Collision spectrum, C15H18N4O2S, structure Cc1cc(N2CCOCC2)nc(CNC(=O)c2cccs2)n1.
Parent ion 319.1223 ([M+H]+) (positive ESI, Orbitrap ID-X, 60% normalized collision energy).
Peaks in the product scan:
{"productMz": [66.0335, 86.0596, 107.0600, 110.0597, 110.9896, 192.1131],
 "I": [4, 29, 8, 4, 100, 10]}
